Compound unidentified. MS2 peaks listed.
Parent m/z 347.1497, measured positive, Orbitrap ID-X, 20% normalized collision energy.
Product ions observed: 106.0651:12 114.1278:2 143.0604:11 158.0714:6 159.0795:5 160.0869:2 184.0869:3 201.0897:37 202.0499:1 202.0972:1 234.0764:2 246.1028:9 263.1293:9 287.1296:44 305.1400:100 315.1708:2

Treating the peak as [M+H]+ leaves a neutral of 347.1497 - 1.0073 = 346.1424 Da.
Mass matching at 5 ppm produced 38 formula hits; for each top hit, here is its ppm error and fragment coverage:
C10H16F2N10O2 -0.4 ppm, 98%
C20H18N4O2 -1.6 ppm, 98%
C13H15FN10O +2.9 ppm, 98%
Tie-break: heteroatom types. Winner C20H18N4O2 (-1.6 ppm, RDBE 14); runner-up C10H16F2N10O2 needs more element kinds.
Given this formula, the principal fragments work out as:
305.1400 C18H17N4O+, loss of ketene (C2H2O)
287.1296 C18H15N4+, loss of C2H4O2
246.1028 C16H12N3+, loss of C4H7NO2
143.0604 C9H7N2+, loss of C11H12N2O2
106.0651 C7H8N+, loss of C13H11N3O2
Structural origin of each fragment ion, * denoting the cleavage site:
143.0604 *c1nc(-c2ccccc2)cn1*
Compound: CC(=O)N1c2nc(-c3ccccc3)cn2N(C(C)=O)C1c1ccccc1; Formula: C20H18N4O2
